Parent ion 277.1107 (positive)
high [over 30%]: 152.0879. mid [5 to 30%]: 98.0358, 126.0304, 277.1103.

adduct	[M+H]+
candidate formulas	C7H15F3N4O4 (-4.0 ppm), C13H13FN4O2 (+4.2 ppm), C10H17ClF4N2 (+6.5 ppm); 27 CHNOPSFCl formulas within 10 ppm
formula	C13H13FN4O2
smiles	O=C(Cn1cn[nH]c1=O)N1CCc2cccc(F)c2C1
instrument	Bruker timsTOF Pro 2
collision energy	20 eV
